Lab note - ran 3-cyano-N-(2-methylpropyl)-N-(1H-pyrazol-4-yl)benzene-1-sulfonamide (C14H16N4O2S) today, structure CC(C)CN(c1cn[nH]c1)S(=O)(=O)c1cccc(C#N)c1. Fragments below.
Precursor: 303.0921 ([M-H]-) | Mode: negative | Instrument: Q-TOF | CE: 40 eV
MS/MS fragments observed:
{"peakList": {"102.0341": 1.000,"165.9976": 0.337,"182.0599": 0.052}}
CCS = 178.9
